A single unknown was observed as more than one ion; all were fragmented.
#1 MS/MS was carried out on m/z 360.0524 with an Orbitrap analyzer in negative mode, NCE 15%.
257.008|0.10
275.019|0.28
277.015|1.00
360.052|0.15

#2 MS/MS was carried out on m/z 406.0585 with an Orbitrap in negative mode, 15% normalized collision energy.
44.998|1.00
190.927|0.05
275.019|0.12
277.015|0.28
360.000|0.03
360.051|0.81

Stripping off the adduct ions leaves 361.0597 from 360.0524 as [M-H]-, 361.0603 from 406.0585 as [M+HCOO]-.
formula: C15H12ClF4N3O
fragments: from the [M-H]- precursor, 277.015 C11H6ClF4N2-
smiles: Cn1cc(C(F)(F)F)nc1-c1cc(C(=O)NC2CC2)c(Cl)cc1F
name: 2-chloro-N-cyclopropyl-4-fluoro-5-[1-methyl-4-(trifluoromethyl)-1H-imidazol-2-yl]benzamide
